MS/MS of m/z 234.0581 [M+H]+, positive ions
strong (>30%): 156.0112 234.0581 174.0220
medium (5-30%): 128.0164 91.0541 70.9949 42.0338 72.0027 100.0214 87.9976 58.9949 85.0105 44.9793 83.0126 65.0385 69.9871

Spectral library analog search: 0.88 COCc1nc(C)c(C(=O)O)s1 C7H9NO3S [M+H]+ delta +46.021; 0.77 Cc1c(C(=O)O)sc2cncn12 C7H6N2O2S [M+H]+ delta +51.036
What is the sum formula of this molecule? C12H11NO2S
Which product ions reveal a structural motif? 91.0541 = benzyl/tropylium
Anyone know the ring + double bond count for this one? 8
Putative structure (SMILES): Cc1nc(Cc2ccccc2)sc1C(=O)O
MS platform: Orbitrap ID-X, MSn scans merged into one pseudo-MS2
Which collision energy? NCE 20/40/45/60 merged
